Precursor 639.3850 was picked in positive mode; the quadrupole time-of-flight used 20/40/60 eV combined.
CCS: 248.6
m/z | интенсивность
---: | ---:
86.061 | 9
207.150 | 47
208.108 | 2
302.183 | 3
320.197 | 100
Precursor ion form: [2M+H]+
Neutral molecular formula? C17H25N3O3
SMILES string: O=C(C1CC(O)CN1)N1CCN(CCOc2ccccc2)CC1
